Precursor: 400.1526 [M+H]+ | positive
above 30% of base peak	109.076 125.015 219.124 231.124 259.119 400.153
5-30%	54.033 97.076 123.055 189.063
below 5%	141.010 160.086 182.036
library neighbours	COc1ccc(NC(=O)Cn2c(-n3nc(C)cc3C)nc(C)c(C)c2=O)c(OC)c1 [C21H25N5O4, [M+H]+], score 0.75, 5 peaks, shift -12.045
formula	C20H22ClN5O2
groups	amide; benzene ring; pyrazole; pyrimidine; aryl chloride
smiles	Cc1cc(C)n(-c2nc(C)c(C)c(=O)n2CC(=O)NCc2ccccc2Cl)n1
instrument	Orbitrap ID-X
collision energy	NCE 20/30/60 merged
